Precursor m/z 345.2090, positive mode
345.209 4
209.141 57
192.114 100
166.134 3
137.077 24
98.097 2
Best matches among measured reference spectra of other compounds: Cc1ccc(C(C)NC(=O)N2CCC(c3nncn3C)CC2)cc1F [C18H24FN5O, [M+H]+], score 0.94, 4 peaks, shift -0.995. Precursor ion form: [M+H]+. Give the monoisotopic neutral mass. 344.2012. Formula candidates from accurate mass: C19H25FN4O (+1.4 ppm), C18H30ClFN2O (-3.9 ppm), C20H34Cl2 (-5.9 ppm); 33 CHNOPSFCl formulas within 10 ppm. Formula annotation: C19H25FN4O. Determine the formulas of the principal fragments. 209.141 C10H17N4O+, 192.114 C10H14N3O+, 137.077 C9H10F+. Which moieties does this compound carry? urea, benzene ring, piperidine, pyrazole, aryl fluoride. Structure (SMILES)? Cc1ccc(C(C)NC(=O)N2CCC(Cn3cccn3)CC2)cc1F. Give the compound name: N-[1-(3-fluoro-4-methylphenyl)ethyl]-4-[(1H-pyrazol-1-yl)methyl]piperidine-1-carboxamide. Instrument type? Bruker timsTOF Pro 2. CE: 20 eV. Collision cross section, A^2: 173.5.
